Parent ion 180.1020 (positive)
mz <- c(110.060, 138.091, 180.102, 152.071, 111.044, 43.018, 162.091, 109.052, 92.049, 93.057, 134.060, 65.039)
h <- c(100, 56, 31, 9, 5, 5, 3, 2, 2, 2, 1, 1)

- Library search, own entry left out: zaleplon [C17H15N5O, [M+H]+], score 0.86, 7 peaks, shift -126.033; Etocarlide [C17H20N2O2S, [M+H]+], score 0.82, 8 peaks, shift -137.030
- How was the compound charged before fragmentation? [M+H]+
- Neutral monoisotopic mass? 179.0946
- Assigned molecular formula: C10H13NO2
- Name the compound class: Benzenoids > Benzene and substituted derivatives > Anilides
- Can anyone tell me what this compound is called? phenacetin
- Assigned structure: c1(NC(C)=O)ccc(OCC)cc1
- Instrument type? Orbitrap ID-X
- CE: NCE 30%
